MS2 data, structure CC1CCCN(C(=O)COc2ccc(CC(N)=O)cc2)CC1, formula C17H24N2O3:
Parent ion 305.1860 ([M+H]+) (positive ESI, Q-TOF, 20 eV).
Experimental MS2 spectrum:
305.187:100[C17H25N2O3+] 260.165:75[C16H22NO2+] 154.123:58[C9H16NO+] 288.160:43[C17H22NO3+] 112.113:13[C7H14N+] 147.045:5[C9H7O2+] 140.108:4[C8H14NO+] 114.128:4[C7H16N+] 126.129:2[C8H16N+]
Collision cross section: 179.9
